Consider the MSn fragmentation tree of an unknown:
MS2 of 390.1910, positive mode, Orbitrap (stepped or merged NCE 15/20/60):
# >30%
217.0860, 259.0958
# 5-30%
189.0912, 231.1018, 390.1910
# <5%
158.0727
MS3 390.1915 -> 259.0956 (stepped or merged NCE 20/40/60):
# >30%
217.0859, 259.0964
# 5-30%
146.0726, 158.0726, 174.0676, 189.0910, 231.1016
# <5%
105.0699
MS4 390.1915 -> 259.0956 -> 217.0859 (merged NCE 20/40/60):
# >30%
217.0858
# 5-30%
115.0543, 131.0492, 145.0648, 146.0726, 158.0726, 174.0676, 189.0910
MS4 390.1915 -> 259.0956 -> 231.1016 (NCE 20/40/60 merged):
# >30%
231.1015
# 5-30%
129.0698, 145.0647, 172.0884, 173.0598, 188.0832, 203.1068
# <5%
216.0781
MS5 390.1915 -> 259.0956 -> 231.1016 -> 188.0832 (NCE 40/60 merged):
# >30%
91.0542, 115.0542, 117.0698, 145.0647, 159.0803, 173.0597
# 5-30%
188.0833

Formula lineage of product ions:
C21H28NO6+ -(C6H13NO2)-> C15H15O4+ -(C2H2O)-> C13H13O3+
C21H28NO6+ -(C6H13NO2)-> C15H15O4+ -(CO)-> C14H15O3+ -(C2H3O)-> C12H12O2+
adduct	[M+H]+
formula	C21H27NO6
smiles	COc1ccc2c(C)c(CCC(=O)NC(CC(C)C)C(=O)O)c(=O)oc2c1C
name	EiM07-28543
